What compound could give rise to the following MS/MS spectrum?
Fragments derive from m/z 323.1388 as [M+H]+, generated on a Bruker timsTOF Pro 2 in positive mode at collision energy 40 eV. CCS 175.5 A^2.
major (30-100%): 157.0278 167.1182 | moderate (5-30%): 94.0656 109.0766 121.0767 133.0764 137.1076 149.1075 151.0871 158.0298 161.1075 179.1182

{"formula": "C14H19ClN6O", "rdbe": "8", "smiles": "CCn1cc(C2OCCC2CNc2ncnc(N)c2Cl)cn1"}
